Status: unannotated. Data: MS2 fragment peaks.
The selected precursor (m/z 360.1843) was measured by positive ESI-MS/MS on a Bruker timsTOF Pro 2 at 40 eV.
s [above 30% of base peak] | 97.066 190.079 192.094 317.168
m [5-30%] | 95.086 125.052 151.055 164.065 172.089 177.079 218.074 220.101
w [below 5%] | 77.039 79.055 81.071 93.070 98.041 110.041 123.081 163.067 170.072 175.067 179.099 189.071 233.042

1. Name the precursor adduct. [M+H]+
2. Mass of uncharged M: 359.1758
3. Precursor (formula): C18H23FN5O2+
4. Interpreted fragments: 220.101 C10H11FN5+; 151.055 C9H8FO+; 97.066 C6H9O+; 95.086 C7H11+; 81.071 C6H9+
5. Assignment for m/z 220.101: C10H11FN5+
6. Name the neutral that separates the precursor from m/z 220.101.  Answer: C8H12O2
7. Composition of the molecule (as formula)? C18H22FN5O2
8. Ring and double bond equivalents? 10
9. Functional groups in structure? amide, benzene ring, aryl fluoride
10. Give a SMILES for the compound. O=C(CCC1CCCOC1)Nc1cc(-n2nnnc2C2CC2)ccc1F
